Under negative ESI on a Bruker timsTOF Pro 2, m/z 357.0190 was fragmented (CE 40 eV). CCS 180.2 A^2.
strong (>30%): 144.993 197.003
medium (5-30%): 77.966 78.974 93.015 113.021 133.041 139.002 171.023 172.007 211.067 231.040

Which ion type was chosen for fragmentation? [M-H]-
What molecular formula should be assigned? C14H12F2N2O3S2
Index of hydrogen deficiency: 9
SMILES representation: NS(=O)(=O)c1ccc(NC(=O)CSc2ccc(F)cc2F)cc1
